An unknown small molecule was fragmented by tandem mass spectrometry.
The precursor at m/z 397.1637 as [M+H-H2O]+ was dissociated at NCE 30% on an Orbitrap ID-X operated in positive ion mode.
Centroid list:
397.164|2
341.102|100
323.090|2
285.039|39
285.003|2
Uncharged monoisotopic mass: 414.1679
Parent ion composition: C23H25O6+
Peak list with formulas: 341.102 C19H17O6+, 285.039 C15H9O6+
What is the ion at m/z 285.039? C15H9O6+
Which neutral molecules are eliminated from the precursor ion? C4H8 (butene) to 341.102
What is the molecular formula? C23H26O7
Total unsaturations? 11
Class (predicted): Organoheterocyclic compounds / Benzopyrans
Pathway, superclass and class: Shikimates and Phenylpropanoids / Xanthones
List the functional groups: phenol; alcohol; benzene ring; prenyl
Tentative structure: CC(C)=CCc1c(O)cc2oc3cc(O)c(O)c(CCC(C)(C)O)c3c(=O)c2c1O
Structure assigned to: Garcinone C
Which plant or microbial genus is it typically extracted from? Garcinia
